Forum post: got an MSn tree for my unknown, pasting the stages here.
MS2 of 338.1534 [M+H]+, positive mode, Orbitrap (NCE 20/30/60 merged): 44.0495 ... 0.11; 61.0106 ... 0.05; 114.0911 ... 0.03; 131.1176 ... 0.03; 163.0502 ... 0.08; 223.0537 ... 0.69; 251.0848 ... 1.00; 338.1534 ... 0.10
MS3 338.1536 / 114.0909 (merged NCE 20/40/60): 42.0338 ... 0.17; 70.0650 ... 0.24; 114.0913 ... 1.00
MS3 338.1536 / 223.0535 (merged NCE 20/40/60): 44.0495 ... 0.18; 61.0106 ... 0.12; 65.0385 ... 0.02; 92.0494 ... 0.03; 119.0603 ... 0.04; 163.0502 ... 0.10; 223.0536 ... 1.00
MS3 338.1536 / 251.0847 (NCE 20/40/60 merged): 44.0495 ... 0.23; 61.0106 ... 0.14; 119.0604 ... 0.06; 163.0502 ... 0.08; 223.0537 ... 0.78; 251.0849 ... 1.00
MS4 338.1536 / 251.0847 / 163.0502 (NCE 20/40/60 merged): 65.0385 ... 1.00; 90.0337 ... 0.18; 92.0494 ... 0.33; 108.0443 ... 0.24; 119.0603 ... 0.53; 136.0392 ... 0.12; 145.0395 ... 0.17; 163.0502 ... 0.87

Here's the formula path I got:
C16H24N3O3S+, minus C10H12N2O2S gives C6H12NO+
C16H24N3O3S+, minus C6H13NO gives C10H11N2O2S+
C16H24N3O3S+, minus C4H9NO gives C12H15N2O2S+
Molecular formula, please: C16H23N3O3S. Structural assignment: CCOC(=O)c1ccc(NC(=S)NCCN2CCOCC2)cc1.
